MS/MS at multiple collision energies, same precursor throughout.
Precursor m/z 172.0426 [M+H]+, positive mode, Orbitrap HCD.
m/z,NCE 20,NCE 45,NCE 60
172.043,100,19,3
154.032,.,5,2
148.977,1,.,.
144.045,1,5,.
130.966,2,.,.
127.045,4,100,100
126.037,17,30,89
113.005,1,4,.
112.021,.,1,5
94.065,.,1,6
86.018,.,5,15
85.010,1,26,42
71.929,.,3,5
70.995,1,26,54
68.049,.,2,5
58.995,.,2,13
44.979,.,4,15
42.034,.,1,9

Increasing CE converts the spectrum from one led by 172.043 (C7H10NO2S+) to one led by 127.045 (C6H9NS+).
formula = C7H9NO2S
smiles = Cc1nc(C)c(CC(=O)O)s1
